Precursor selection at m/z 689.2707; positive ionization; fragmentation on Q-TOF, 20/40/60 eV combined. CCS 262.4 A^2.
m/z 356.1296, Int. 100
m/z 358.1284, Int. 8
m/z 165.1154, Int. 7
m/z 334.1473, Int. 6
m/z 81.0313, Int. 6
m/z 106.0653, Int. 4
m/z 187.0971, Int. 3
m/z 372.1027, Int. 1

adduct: [2M+Na]+
formula: C18H23NO3S
fragments: 356.1296 C18H23NNaO3S+, 165.1154 C10H15NO+, 81.0313 C3H6NaO+
smiles: CCC(O)CN(c1ccccc1)S(=O)(=O)c1cc(C)ccc1C
name: N-(2-hydroxybutyl)-2,5-dimethyl-N-phenylbenzene-1-sulfonamide
